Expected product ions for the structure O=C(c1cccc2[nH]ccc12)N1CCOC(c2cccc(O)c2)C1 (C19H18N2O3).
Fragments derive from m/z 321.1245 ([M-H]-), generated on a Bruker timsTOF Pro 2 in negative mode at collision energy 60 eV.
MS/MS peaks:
92.0265 14 "C6H4O-"
93.0346 10 "C6H5O-"
106.0421 8 "C7H6O-"
107.0501 7 "C7H7O-"
114.0345 12 "C8H4N-"
115.0425 100 "C8H5N-"
116.0502 53 "C8H6N-"
119.0496 7 "C8H7O-"
121.0293 33 "C7H5O2-"
132.0454 13 "C8H6NO-"
133.0529 5 "C8H7NO-"
135.0446 11 "C8H7O2-"
141.0450 19 "C9H5N2-"
144.0453 7 "C9H6NO-"
148.0767 5 "C9H10NO-"
155.0616 8 "C10H7N2-"
